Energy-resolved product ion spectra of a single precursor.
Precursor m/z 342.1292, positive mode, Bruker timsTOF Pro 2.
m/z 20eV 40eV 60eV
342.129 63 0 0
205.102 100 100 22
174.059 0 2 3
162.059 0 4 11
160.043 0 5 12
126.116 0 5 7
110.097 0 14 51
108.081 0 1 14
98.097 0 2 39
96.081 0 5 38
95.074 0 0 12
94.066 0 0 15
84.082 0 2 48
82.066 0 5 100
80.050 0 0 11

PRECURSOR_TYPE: [M+H]+. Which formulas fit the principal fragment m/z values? 162.059 C6H12NO2S+; 160.043 C6H10NO2S+; 110.097 C7H12N+; 98.097 C6H12N+; 96.081 C6H10N+; 95.074 C6H9N+; 94.066 C6H8N+; 84.082 C5H10N+. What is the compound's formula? C15H20FN3O3S. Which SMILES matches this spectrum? CS(=O)(=O)NCC1CCN(Cc2nc3ccc(F)cc3o2)CC1.
